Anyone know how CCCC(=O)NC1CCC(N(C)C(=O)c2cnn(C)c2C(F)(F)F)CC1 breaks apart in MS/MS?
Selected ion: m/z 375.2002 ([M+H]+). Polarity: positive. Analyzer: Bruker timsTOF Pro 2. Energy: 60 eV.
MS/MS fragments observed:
79.054:30[C6H7+] 81.070:64[C6H9+] 88.076:41[C4H10NO+] 98.097:20[C6H12N+] 120.056:18[C6H6N3+] 127.031:27 134.035:9[C6H4N3O+] 141.046:8[C6H6FN2O+] 168.057:59[C7H7FN3O+] 177.028:100[C6H4F3N2O+] 188.063:16[C7H8F2N3O+]
